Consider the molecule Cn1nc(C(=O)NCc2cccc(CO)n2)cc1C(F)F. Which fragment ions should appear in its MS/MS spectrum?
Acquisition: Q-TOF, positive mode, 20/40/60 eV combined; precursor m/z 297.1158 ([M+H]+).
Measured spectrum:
- high [above 30% of base peak]: 297.1168	159.0377	279.1063
- mid [5-30%]: 122.0611	77.0396
- low [below 5%]: 79.0554	261.0954	259.0996	81.0458	92.0505	93.0583	250.0792
